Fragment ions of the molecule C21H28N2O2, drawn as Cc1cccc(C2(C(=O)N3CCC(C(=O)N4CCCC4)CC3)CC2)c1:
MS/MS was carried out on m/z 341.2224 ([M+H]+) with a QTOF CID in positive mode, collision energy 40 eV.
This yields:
91.0556 17 C7H7+
115.0554 5 C9H7+
116.0629 9 C9H8+
129.0708 6 C10H9+
131.0864 100 C10H11+
Collision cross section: 183.4
